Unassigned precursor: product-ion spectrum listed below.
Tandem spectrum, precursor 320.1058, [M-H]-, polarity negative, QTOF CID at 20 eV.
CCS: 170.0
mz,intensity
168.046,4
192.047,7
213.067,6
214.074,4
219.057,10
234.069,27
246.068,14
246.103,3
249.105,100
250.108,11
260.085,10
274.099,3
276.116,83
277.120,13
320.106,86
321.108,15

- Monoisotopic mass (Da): 321.1125
- Give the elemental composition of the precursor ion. C15H15FN3O4-
- Which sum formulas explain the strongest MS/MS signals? 276.116 C14H15FN3O2-; 260.085 C13H11FN3O2-; 246.068 C12H9FN3O2-; 234.069 C11H9FN3O2-; 219.057 C11H8FN2O2-
- Characteristic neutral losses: CO2 (carbon dioxide) to 276.116, C3H6O2 (C3H6O2 (methyl acetate or propionic acid)) to 246.068
- Top-ranked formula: C15H16FN3O4
- RDBE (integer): 9
- Can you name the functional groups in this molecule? carboxylic acid; amide; methoxy; benzene ring; pyrazole; aryl fluoride
- Structure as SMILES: COc1ccc(C(=O)Nc2cnn(C(C)(C)C(=O)O)c2)cc1F
